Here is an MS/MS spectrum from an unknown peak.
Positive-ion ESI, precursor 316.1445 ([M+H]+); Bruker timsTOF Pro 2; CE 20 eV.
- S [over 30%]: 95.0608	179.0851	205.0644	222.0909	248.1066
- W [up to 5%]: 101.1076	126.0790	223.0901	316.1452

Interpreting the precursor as [M+H]+ gives M = 316.1445 - 1.0073, i.e. 315.1372 Da.
formula_candidates=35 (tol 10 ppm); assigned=C12H21N5O3S; error=+2.3 ppm; rdbe=5
My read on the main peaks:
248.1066 C9H18N3O3S+, loss of C3H4N2
222.0909 C7H16N3O3S+, loss of C5H6N2
205.0644 C7H13N2O3S+, loss of C5H9N3
179.0851 C6H15N2O2S+, loss of C6H7N3O
95.0608 C5H7N2+, loss of C7H15N3O3S
Likely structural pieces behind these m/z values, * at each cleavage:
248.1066 *C(C)NC(=O)N1CCCN(S(C)(=O)=O)CC1
222.0909 *NC(=O)N1CCCN(S(C)(=O)=O)CC1
205.0644 *C(=O)N1CCCN(S(C)(=O)=O)CC1
179.0851 *N1CCCN(S(C)(=O)=O)CC1
Best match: C1CCN(C(=O)NC(C)c2cn[nH]c2)CCN1S(C)(=O)=O [C12H21N5O3S]
